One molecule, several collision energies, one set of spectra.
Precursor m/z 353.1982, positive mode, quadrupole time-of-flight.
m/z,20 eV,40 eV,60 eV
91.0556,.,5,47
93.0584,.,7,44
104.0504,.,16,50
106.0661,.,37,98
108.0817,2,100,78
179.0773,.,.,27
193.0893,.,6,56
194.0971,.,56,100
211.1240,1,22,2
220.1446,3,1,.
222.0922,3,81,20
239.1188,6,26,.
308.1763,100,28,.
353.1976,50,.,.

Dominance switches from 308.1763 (C19H22N3O+) to 194.0971 (C14H12N+) across the collision energy range.
Precursor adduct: [M+H]+
Label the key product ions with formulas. 308.1763 C19H22N3O+; 239.1188 C15H15N2O+; 222.0922 C15H12NO+; 211.1240 C14H15N2+; 194.0971 C14H12N+; 193.0893 C14H11N+; 108.0817 C7H10N+; 106.0661 C7H8N+
What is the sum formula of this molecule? C20H24N4O2
Output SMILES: c1ccc(NC(=O)C(N)c2ccccc2)cc1CN1CCCC1C(N)=O
What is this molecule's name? 1-{[3-(2-amino-2-phenylacetamido)phenyl]methyl}pyrrolidine-2-carboxamide
